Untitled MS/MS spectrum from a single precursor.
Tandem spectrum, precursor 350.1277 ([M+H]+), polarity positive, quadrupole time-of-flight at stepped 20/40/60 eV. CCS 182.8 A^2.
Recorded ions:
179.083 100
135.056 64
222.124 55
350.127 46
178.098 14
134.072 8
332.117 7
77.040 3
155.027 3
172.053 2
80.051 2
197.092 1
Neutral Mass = 349.1193
Precursor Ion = C17H21ClN3O3+
Fragments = 222.124 C11H16N3O2+, 135.056 C7H7N2O+, 134.072 C7H8N3+
Diagnostic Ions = 77.040 = phenyl
Formula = C17H20ClN3O3
Rdbe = 9
Groups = amide; benzene ring; pyrazole; aryl chloride
Smiles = CC1Cc2c(C(=O)NCCOc3ccccc3Cl)n[nH]c2C(C)O1
Name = rac-(5R,7S)-N-[2-(2-chlorophenoxy)ethyl]-5,7-dimethyl-1H,4H,5H,7H-pyrano[3,4-c]pyrazole-3-carboxamide
